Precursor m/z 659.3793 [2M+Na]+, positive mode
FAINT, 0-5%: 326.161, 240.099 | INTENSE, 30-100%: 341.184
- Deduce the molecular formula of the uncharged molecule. C18H26N2O3
- Peak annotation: 341.184 C18H26N2NaO3+
- Can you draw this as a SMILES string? N(C(=O)CCNC(=O)C(C)(C)C)c1c(OC)ccc2c1CCC2
- MS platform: Bruker timsTOF Pro 2
- Collision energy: 60 eV
- Collision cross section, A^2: 248.2
